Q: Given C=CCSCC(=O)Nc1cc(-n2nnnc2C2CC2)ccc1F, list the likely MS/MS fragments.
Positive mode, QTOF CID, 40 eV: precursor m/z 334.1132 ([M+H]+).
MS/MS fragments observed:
- >30%: 192.094, 249.050, 190.078, 191.085, 177.079, 151.055, 176.073, 125.052
- 5-30%: 172.088, 203.062, 201.049, 202.078
